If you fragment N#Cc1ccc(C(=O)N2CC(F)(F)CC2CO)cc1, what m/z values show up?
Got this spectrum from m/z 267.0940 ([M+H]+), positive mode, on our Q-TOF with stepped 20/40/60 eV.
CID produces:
m/z,RA
74.016,0.02
75.024,0.04
80.051,0.02
100.057,0.02
102.035,0.69
120.063,0.25
130.031,1.00
249.084,0.08
267.094,0.07
Ion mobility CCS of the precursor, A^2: 161.4
